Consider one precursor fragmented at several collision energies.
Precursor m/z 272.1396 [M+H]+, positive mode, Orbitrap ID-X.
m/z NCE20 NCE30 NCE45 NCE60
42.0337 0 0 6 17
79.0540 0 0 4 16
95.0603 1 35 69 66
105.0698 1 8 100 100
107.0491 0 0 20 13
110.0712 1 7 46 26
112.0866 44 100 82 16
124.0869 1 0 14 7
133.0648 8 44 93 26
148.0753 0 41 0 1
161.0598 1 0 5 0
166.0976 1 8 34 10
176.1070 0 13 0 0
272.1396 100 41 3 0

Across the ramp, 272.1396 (C15H18N3O2+) is the base peak at the low end and 105.0698 (C8H9+) at the high end.
1. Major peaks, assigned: 166.0976 C8H12N3O+; 148.0753 C9H10NO+; 133.0648 C9H9O+; 124.0869 C6H10N3+; 112.0866 C5H10N3+; 110.0712 C5H8N3+; 107.0491 C7H7O+; 105.0698 C8H9+
2. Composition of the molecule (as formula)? C15H17N3O2
3. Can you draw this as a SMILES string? Cc1n[nH]c(C)c1NC(=O)C1COc2ccccc2C1
